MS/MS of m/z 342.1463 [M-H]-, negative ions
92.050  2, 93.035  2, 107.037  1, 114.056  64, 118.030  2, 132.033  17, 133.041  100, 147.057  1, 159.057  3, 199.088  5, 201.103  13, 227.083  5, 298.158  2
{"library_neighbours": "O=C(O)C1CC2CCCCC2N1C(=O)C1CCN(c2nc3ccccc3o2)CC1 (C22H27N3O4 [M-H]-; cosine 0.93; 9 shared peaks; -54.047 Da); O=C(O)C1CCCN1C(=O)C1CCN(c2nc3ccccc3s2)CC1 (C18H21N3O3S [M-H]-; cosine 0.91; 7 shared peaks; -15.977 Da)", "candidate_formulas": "C18H21N3O4 (+1.1 ppm), C15H28ClF2NOS (-3.6 ppm), C11H26N3O7P (+8.0 ppm); 51 CHNOPSFCl formulas within 10 ppm", "formula": "C18H21N3O4", "groups": "carboxylic acid; amide; benzene ring; piperidine; pyrrolidine", "smiles": "O=C(O)C1CCCN1C(=O)C1CCN(c2nc3ccccc3o2)CC1", "instrument": "Bruker timsTOF Pro 2", "collision_energy": "40 eV", "ccs": "194.1"}
